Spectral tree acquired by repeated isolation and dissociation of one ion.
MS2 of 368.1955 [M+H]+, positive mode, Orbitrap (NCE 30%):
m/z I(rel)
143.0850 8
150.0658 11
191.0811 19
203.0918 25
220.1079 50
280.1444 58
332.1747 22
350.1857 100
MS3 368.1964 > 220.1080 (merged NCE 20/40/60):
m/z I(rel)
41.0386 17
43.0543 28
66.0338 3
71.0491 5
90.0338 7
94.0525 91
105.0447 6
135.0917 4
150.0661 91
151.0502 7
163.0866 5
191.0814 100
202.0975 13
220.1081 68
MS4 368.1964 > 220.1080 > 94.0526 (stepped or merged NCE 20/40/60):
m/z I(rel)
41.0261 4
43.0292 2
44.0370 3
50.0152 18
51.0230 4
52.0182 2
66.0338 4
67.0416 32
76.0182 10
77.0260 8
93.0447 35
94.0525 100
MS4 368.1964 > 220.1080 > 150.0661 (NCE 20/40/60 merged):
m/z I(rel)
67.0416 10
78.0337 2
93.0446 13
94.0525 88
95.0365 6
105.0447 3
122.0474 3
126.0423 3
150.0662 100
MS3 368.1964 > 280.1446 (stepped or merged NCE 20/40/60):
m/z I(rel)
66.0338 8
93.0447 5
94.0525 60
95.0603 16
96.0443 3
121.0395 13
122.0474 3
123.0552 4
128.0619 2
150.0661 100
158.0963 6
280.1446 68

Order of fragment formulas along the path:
C21H26N3O3+ -(C10H12O)-> C11H14N3O2+ -(C6H8NO2)-> C5H6N2+
C21H26N3O3+ -(C10H12O)-> C11H14N3O2+ -(C4H6O)-> C7H8N3O+
C21H26N3O3+ -(C4H8O2)-> C17H18N3O+
Neutral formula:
C21H25N3O3
Canonical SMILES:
CC(C)C(=O)Nc1cc(C(=O)N2CCC(O)(c3ccccc3)CC2)ccn1
